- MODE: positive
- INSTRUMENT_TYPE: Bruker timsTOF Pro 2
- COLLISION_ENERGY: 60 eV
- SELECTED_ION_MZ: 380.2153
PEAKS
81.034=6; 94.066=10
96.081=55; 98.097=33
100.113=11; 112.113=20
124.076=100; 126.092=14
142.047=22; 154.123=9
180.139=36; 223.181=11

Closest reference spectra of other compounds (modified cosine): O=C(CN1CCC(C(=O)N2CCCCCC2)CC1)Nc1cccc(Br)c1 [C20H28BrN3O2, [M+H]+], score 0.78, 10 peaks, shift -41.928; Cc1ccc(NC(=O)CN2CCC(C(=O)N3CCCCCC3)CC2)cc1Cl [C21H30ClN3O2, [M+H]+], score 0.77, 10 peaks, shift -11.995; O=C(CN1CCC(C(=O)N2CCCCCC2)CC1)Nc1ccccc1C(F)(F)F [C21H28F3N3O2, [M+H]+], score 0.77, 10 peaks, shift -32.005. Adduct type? [M+H]+. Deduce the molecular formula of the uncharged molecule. C20H27F2N3O2. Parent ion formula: C20H28F2N3O2+. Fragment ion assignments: 154.123 C9H16NO+, 142.047 C7H6F2N+, 126.092 C7H12NO+, 112.113 C7H14N+, 100.113 C6H14N+, 98.097 C6H12N+, 96.081 C6H10N+. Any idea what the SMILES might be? O=C(CN1CCC(C(=O)N2CCCCCC2)CC1)Nc1cc(F)ccc1F. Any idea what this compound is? 2-[4-(azepane-1-carbonyl)piperidin-1-yl]-N-(2,5-difluorophenyl)acetamide.
